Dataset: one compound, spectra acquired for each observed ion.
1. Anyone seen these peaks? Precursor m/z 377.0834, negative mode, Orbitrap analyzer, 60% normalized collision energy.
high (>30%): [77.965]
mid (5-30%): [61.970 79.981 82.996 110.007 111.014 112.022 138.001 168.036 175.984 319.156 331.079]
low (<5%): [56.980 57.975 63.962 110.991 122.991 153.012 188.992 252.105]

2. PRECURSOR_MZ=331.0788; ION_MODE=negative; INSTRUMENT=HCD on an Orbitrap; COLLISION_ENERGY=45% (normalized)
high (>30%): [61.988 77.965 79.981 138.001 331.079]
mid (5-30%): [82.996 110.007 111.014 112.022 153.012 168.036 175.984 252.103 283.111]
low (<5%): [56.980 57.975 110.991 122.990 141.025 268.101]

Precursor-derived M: 332.0852 from 377.0834 as [M+HCOO]-; 332.0861 from 331.0788 as [M-H]-.
Q: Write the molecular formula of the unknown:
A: C13H20N2O4S2
Q: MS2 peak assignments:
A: from the [M+HCOO]- precursor, 331.079 C13H19N2O4S2-, 175.984 C5H6NO2S2-, 79.981 H2NO2S-, 77.965 NO2S-, 61.970 NOS-
Q: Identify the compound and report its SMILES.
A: Cc1cc(S(N)(=O)=O)sc1C(=O)N(C)CC1CCCOC1
Q: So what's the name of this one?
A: N,3-dimethyl-N-[(oxan-3-yl)methyl]-5-sulfamoylthiophene-2-carboxamide
